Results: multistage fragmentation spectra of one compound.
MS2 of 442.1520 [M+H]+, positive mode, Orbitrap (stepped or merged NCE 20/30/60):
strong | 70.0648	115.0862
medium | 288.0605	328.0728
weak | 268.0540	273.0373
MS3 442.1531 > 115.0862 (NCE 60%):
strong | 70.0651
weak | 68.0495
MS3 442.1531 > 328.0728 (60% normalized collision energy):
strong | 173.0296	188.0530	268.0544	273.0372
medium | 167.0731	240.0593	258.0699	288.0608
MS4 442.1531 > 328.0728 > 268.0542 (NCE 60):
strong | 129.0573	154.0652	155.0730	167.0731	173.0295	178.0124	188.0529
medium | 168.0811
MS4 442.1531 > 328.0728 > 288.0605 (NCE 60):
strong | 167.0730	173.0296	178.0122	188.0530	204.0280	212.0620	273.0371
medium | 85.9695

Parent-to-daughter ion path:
C19H23F3N5O2S+ -(C14H12F3N3OS)-> C5H11N2O+
C19H23F3N5O2S+ -(C5H10N2O)-> C14H13F3N3OS+ -(F3H3)-> C14H10N3OS+
C19H23F3N5O2S+ -(C5H10N2O)-> C14H13F3N3OS+ -(F2H2)-> C14H11FN3OS+
Formula: C19H22F3N5O2S
Smiles: Cc1nc(NC(=O)N2CCCC2C(N)=O)sc1-c1ccnc(C(C)(C)C(F)(F)F)c1
Name: alpelisib
